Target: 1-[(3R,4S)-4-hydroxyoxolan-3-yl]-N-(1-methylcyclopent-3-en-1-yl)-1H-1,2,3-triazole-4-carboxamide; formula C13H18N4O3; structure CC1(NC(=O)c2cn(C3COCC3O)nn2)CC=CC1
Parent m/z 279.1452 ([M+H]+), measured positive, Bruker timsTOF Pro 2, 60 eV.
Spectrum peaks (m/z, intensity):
        Mass    Abundance          ion
      68.014          176      C3H2NO+
      68.050           42       C4H6N+
      69.034          215       C4H5O+
      77.039          638        C6H5+
      79.055          999        C6H7+
      81.070          937        C6H9+
      82.064           56       C5H8N+
      87.044          132      C4H7O2+
      94.028           76
      94.065          104       C6H8N+
      96.019           76     C3H2N3O+
      97.041           53
     106.065           33       C7H8N+
     122.062           67      C7H8NO+
Collision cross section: 167.7
